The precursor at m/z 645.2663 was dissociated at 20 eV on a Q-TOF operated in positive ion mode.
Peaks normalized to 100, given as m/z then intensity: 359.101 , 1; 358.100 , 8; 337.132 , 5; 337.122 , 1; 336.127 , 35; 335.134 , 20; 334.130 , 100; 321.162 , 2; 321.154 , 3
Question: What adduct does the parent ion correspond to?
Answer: [2M+Na]+
Question: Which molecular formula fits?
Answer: C15H22ClN3O2
Question: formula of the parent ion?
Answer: C30H44Cl2N6NaO4+
